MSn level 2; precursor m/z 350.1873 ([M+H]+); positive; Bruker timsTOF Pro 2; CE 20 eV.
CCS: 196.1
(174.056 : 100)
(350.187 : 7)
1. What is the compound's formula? C21H23N3O2
2. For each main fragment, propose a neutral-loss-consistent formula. 174.056 C10H8NO2+
3. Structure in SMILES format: Cc1cccc(N2CCN(C(=O)c3ccc4c(c3)CCC(=O)N4)CC2)c1
